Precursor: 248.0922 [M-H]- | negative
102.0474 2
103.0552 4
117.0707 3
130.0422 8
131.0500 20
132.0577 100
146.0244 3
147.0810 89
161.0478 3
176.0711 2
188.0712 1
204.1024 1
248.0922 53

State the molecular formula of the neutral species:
C13H15NO4
What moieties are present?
carboxylic acid; lactam; methoxy; benzene ring
Top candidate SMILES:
COc1cccc(C2C(C(=O)O)CC(=O)N2C)c1
Instrument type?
Orbitrap ID-X, MSn scans merged into one pseudo-MS2
Which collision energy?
stepped or merged NCE 20/30/40/60
